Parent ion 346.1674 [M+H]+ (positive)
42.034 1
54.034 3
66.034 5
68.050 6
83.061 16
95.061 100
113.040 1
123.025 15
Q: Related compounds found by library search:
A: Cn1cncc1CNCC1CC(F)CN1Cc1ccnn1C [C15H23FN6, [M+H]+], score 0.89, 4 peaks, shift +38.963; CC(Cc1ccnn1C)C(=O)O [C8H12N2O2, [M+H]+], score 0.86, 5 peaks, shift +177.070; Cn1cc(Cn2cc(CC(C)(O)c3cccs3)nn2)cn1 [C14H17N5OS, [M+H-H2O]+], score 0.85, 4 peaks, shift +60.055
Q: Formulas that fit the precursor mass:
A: C17H20FN5O2 (+0.1 ppm), C14H29F2NO2S2 (-1.9 ppm), C9H27N7O3S2 (-4.5 ppm), C14H26F3NO3S (+4.6 ppm); 25 CHNOPSFCl formulas within 5 ppm
Q: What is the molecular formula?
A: C17H20FN5O2
Q: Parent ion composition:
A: C17H21FN5O2+
Q: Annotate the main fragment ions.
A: 123.025 C7H4FO+; 95.061 C5H7N2+; 83.061 C4H7N2+; 68.050 C4H6N+; 66.034 C4H4N+
Q: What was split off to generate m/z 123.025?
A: C10H17N5O
Q: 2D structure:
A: Cc1[nH]ncc1CNC(=O)N1CCN(C(=O)c2cccc(F)c2)CC1
Q: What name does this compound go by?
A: 4-(3-fluorobenzoyl)-N-[(3-methyl-1H-pyrazol-4-yl)methyl]piperazine-1-carboxamide
Q: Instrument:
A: Orbitrap ID-X
Q: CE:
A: 60% (normalized)
